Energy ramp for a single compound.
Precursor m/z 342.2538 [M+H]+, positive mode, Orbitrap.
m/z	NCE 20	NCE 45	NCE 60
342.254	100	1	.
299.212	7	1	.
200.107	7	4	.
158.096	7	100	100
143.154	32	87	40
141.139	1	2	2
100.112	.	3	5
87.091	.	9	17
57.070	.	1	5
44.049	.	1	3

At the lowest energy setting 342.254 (C21H32N3O+) is the base peak; at the highest, 158.096 (C11H12N+) is.
1. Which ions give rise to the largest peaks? 158.096 C11H12N+, 143.154 C8H19N2+, 87.091 C4H11N2+
2. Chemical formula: C21H31N3O
3. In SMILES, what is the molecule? CCn1ccc2ccc(CCC(=O)N3CCN(CC(C)C)CC3)cc21
4. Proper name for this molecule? 3-(1-ETHYL-1H-INDOL-6-YL)-1-[4-(2-METHYLPROPYL)PIPERAZIN-1-YL]PROPAN-1-ONE
